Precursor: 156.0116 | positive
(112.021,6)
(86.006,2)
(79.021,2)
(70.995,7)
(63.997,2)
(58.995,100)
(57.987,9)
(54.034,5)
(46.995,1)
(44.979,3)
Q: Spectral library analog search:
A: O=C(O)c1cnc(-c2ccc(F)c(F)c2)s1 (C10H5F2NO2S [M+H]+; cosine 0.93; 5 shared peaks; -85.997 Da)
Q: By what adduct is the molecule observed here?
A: [M+H-H2O]+
Q: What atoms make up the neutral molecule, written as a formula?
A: C6H7NO3S
Q: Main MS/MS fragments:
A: 112.021 C5H6NS+
Q: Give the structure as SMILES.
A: CC(O)c1ncc(C(=O)O)s1
Q: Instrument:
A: Orbitrap ID-X
Q: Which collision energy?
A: NCE 60%
